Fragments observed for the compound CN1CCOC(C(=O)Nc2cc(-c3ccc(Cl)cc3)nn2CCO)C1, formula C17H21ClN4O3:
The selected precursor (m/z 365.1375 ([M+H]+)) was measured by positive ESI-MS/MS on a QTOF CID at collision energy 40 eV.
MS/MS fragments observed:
70.0653:17[C4H8N+] 72.0812:7[C4H10N+] 100.0761:100[C5H10NO+] 185.0951:3 194.0486:10[C9H9ClN3+] 206.0488:4[C10H9ClN3+] 220.0279:10[C10H7ClN3O+] 220.0648:4[C11H11ClN3+] 221.0502:7 238.0751:20[C11H13ClN3O+] 246.0443:3[C12H9ClN3O+] 250.0747:8[C12H13ClN3O+] 264.0537:11[C12H11ClN3O2+] 365.1389:4[C17H22ClN4O3+]
CCS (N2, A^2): 193.7
